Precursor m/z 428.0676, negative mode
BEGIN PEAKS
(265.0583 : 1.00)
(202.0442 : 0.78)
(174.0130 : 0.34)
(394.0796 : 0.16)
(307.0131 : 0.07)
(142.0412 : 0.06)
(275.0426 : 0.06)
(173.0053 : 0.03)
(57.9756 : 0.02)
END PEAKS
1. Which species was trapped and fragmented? [M-H]-
2. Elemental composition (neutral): C19H19N5OS3
3. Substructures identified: amide, thioether, benzene ring, thiophene, pyrimidine
4. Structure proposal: c1cccc(C(=O)NC(=S)NNc2nc(SC)nc3sc4c(c23)CCCC4)c1
5. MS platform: Orbitrap ID-X, MSn scans merged into one pseudo-MS2
6. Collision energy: stepped or merged NCE 20/30/40/60
